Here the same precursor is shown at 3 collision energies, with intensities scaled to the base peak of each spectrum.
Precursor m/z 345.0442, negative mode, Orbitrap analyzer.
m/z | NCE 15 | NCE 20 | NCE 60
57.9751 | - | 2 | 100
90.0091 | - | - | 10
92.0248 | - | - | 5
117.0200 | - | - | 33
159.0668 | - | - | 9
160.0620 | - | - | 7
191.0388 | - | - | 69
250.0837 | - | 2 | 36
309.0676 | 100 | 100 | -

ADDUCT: [M+Cl]-
FRAGMENTS: 309.0676 C13H9N8S-, 117.0200 C5HN4-, 90.0091 C4N3-
FORMULA: C13H10N8S
SMILES: c1cc(-c2nnc(Sc3ncc(C#N)c(N)n3)n2C)ccn1
